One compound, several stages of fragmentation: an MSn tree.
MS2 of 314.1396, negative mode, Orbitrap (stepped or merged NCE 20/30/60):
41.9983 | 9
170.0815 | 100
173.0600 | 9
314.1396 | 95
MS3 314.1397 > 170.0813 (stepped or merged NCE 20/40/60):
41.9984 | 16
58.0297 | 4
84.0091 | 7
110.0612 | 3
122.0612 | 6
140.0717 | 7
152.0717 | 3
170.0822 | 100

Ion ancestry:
C18H20NO4- -(C10H8O)-> C8H12NO3-
Q: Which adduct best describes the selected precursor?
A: [M-H]-
Q: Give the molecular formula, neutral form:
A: C18H21NO4
Q: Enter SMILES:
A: O=C(NCC(O)c1ccc(-c2ccco2)cc1)C1CCOCC1
Q: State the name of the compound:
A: N-{2-[4-(furan-2-yl)phenyl]-2-hydroxyethyl}oxane-4-carboxamide
